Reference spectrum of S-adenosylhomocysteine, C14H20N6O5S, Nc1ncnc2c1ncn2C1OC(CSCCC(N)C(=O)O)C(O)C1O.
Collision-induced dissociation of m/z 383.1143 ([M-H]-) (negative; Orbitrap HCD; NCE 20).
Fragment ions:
LOW, below 5%: 71.013 [C3H3O2-] / 86.990 / 129.001 [C5H5O2S-]
MID, 5-30%: 176.038 / 188.038 / 248.059
HIGH, above 30% of base peak: 134.046 / 383.113 [C14H19N6O5S-]
